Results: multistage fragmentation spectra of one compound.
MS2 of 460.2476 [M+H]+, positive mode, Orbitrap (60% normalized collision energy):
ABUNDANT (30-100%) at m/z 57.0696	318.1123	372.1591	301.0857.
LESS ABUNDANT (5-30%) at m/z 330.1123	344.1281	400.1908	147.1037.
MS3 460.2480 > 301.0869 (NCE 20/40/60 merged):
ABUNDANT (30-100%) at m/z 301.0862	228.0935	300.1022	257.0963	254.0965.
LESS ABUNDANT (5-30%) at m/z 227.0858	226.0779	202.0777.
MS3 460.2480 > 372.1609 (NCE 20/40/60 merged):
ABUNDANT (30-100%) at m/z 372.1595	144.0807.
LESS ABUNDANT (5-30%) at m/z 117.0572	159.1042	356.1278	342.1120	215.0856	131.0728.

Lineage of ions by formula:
C29H34NO4+ -(C9H21NO)-> C20H13O3+
C29H34NO4+ -(C5H12O)-> C24H22NO3+
Based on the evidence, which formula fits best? C29H33NO4. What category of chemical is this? Terphenyls. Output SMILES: CC(C)(C)c1cc(-c2cc(-c3ccc(C(=O)O)cc3)ccc2OCCO)ccc1N1CCCC1. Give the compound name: Trifarotene.
